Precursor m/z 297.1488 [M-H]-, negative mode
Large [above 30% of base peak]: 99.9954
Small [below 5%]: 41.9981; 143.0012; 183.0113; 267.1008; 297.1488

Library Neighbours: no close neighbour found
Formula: C14H23ClN4O
Smiles: CN1CCN(CCNC(=O)c2cc(Cl)c[nH]2)CC1(C)C
Instrument: Orbitrap ID-X
Collision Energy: 60% (normalized)
